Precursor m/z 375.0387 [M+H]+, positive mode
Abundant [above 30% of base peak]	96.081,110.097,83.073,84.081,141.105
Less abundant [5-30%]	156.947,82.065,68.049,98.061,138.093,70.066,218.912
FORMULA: C14H19BrN2O3S
FRAGMENTS: 138.093 C8H12NO+, 110.097 C7H12N+, 98.061 C5H8NO+, 96.081 C6H10N+, 84.081 C5H10N+, 83.073 C5H9N+, 82.065 C5H8N+, 68.049 C4H6N+
DIAGNOSTIC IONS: 84.081 = tetrahydropyridinium (piperidine type)
GROUPS: amide; sulfone; tertiary amine; benzene ring; piperidine; aryl bromide
SMILES: NC(=O)C1CCCN(CCS(=O)(=O)c2ccc(Br)cc2)C1
INSTRUMENT: Bruker timsTOF Pro 2
COLLISION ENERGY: 60 eV
CCS: 177.4
